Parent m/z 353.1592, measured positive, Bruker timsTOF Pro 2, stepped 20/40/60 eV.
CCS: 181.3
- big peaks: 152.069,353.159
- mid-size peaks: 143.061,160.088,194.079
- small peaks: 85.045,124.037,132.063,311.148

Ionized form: [M+H]+. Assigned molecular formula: C17H19F3N4O. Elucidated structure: CC(=O)N1CC(Nc2ncnc3cccc(C)c23)CCC1C(F)(F)F.
